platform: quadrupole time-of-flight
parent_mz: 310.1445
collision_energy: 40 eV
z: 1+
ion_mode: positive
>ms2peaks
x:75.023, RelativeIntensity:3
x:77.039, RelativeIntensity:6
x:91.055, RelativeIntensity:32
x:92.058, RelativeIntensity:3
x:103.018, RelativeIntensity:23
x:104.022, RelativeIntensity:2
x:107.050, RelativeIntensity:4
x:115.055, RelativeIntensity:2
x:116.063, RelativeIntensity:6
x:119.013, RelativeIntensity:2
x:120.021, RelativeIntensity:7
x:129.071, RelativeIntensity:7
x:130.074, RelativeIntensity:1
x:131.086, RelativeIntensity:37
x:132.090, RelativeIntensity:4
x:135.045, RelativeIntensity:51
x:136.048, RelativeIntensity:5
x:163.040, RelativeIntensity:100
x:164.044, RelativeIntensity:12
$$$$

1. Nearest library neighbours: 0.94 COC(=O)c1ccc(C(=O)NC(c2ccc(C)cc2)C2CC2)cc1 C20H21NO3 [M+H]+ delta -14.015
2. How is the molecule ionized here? [M+H]+
3. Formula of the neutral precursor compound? C19H19NO3
4. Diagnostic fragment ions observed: 91.055 = benzyl/tropylium, 77.039 = phenyl
5. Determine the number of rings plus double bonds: 11
6. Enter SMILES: C(=O)(OC)c1ccc(C(=O)NC(c2ccccc2)C2CC2)cc1
